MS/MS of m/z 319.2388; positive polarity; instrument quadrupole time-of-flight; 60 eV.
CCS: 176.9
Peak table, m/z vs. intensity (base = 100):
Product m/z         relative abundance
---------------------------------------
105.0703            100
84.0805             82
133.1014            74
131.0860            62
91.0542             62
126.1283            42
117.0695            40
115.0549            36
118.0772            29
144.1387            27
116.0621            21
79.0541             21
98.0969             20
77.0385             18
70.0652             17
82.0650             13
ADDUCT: [M+H]+
FORMULA: C19H30N2O2
SMILES: CCC1(CO)CCN(C(=O)NCCc2c(C)cccc2C)CC1
NAME: N-[2-(2,6-dimethylphenyl)ethyl]-4-ethyl-4-(hydroxymethyl)piperidine-1-carboxamide
